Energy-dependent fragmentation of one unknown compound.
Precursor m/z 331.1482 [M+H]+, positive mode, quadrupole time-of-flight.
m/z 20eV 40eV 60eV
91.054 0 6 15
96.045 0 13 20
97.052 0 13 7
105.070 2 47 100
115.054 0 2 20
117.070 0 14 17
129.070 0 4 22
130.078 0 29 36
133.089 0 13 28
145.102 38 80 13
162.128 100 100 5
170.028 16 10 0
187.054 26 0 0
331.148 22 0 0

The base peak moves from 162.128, C11H16N+, at the lowest energy to 105.070, C8H9+, at the highest.
{"fragments": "170.028 C7H8NO2S+, 162.128 C11H16N+, 145.102 C11H13+, 133.089 C9H11N+, 130.078 C10H10+, 129.070 C10H9+, 117.070 C9H9+, 115.054 C9H7+", "formula": "C18H22N2O2S", "name": "N-[cyclopropyl(4-methylphenyl)methyl]-2-{[(3-methyl-1,2-oxazol-5-yl)methyl]sulfanyl}acetamide", "smiles": "Cc1ccc(C(NC(=O)CSCc2cc(C)no2)C2CC2)cc1"}
